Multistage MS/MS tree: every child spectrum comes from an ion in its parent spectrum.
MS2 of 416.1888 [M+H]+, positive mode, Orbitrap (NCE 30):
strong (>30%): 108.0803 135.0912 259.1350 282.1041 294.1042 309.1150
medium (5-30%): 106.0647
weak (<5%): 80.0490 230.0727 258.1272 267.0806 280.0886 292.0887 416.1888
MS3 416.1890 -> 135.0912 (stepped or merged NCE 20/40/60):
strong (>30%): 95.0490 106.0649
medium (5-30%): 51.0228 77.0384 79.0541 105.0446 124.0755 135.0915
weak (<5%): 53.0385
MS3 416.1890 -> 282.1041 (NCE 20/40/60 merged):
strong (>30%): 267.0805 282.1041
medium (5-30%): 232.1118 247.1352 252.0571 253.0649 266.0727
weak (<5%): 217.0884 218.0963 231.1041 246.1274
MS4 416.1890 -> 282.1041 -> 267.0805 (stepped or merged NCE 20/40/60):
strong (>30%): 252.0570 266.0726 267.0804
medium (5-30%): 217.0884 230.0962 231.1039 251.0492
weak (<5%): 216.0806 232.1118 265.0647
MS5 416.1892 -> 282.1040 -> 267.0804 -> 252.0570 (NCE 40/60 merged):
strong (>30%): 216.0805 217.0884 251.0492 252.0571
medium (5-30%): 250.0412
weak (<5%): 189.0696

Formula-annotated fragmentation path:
C26H27ClN3+ -(C18H16ClN)-> C8H11N2+
C26H27ClN3+ -(C8H10N2)-> C18H17ClN+ -(CH3)-> C17H14ClN+ -(CH3)-> C16H11ClN+
Give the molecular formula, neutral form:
C26H26ClN3
Known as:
Rupatadine
Which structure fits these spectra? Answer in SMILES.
Cc1cncc(CN2CCC(=C3c4ccc(Cl)cc4CCc4cccnc43)CC2)c1
